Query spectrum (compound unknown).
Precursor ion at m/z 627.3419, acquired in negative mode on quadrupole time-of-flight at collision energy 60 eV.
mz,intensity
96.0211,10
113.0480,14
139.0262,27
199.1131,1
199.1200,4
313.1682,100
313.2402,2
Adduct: [2M-H]-
Formula: C17H22N4O2
Smiles: Cc1ccccc1C1(C(=O)NCc2n[nH]c(=O)[nH]2)CCCCC1
